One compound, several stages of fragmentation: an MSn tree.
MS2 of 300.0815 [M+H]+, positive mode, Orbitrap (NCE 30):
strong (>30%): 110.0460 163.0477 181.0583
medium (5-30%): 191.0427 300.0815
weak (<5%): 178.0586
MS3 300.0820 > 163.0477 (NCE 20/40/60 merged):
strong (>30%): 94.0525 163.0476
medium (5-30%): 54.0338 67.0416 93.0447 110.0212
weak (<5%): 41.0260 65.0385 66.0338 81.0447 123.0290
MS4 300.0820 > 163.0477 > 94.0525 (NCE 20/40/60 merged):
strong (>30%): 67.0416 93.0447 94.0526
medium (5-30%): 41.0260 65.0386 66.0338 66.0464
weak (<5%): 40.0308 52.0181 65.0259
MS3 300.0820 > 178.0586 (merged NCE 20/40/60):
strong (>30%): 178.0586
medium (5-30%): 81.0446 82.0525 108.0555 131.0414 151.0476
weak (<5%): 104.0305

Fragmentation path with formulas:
C10H9F3N7O+ -(C4H3N5O)-> C6H6F3N2+ -(CF3)-> C5H6N2+
Question: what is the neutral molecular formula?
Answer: C10H8F3N7O
Question: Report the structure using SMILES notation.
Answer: FC(F)(F)Cn1ccc(Cc2nc(-c3ncn[nH]3)no2)n1
